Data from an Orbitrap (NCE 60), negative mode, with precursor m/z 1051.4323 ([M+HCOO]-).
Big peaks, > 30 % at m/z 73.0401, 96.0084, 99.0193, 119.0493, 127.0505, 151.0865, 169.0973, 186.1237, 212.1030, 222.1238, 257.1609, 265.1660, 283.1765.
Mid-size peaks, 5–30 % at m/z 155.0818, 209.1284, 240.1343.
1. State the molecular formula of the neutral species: C43H66N12O12S2
2. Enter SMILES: CCC(C)C1NC(=O)C(Cc2ccc(O)cc2)NC(=O)C(N)CSSCC(C(=O)N2CCCC2C(=O)NC(CC(C)C)C(=O)NCC(N)=O)NC(=O)C(CC(N)=O)NC(=O)C(CCC(N)=O)NC1=O
3. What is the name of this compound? oxystin
